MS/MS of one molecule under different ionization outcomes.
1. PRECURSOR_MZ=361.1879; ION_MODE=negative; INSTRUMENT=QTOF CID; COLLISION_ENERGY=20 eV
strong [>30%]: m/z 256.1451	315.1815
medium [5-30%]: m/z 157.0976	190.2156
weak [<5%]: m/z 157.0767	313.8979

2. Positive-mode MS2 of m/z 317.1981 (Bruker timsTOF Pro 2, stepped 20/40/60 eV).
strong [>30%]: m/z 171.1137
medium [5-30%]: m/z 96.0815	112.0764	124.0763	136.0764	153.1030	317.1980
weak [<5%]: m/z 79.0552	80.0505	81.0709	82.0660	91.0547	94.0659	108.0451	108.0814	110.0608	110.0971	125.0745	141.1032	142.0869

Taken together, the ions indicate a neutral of 316.1897 from 361.1879 as [M+HCOO]-, 316.1908 from 317.1981 as [M+H]+.
Formula: C17H24N4O2
Fragments: from the [M+HCOO]- precursor, 315.1815 C17H23N4O2-, 256.1451 C15H18N3O-, 157.0976 C7H13N2O2-, 157.0767 C10H9N2-
Smiles: O=C(N)CC1(O)CCCN(CCc2nc3ccccc3n2C)C1
